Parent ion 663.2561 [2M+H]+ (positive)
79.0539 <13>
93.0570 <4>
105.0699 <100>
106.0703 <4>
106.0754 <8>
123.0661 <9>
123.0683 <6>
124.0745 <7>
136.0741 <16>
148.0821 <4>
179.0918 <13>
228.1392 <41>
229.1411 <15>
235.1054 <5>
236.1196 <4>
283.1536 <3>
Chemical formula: C18H21NO3S
Identify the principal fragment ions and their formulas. 136.0741 C8H10NO+, 124.0745 C7H10NO+, 123.0683 C7H9NO+, 105.0699 C8H9+, 79.0539 C6H7+
Structure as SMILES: COc1ccccc1NC(=O)C(C)S(=O)Cc1cccc(C)c1
MS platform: Bruker timsTOF Pro 2
Which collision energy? 60 eV
CCS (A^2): 256.2
